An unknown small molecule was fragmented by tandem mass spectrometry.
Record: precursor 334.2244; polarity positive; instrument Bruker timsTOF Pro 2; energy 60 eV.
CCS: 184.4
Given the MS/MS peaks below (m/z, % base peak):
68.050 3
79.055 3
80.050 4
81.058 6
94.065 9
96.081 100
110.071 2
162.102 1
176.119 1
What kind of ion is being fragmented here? [M+H]+. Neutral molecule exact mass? 333.2165. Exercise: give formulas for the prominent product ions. 96.081 C6H10N+; 94.065 C6H8N+; 81.058 C5H7N+. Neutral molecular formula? C17H27N5O2. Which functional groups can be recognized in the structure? amide, tertiary amine, piperidine, morpholine. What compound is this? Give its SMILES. CC1CN(C(=O)CN2CCC(c3nnc4n3CCC4)CC2)CCO1.
